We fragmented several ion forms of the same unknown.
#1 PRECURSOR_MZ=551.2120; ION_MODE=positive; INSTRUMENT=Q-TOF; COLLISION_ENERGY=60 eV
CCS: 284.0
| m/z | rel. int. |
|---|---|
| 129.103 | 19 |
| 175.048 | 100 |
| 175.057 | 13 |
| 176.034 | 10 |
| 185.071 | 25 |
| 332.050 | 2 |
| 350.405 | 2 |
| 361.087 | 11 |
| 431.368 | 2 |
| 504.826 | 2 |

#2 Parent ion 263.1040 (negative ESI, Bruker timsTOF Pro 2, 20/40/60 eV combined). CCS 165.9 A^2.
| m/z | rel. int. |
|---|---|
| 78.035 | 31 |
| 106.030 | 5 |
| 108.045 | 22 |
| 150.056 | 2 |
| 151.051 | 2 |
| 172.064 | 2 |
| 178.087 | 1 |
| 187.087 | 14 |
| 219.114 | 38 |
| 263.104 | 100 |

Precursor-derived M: 264.1114 from 551.2120 as [2M+Na]+, 264.1113 from 263.1040 as [M-H]-.
{"formula": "C13H16N2O4", "fragments": "from the [2M+Na]+ precursor, 185.071 C11H9N2O+; 176.034 C9H6NO3+; 175.048 C7H8N2NaO2+", "smiles": "COc1ncccc1C(=O)NC(C)(C(=O)O)C1CC1"}
